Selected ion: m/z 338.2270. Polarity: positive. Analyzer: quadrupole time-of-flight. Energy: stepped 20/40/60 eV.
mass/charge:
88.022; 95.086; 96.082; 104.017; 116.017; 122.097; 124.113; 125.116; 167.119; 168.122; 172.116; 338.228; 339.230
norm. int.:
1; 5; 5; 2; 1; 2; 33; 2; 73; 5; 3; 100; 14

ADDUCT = [M+H]+
FORMULA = C18H31N3OS
SMILES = O=C(NC1CCN2CCCC2C1)N1CCSC2(CCCCC2)C1
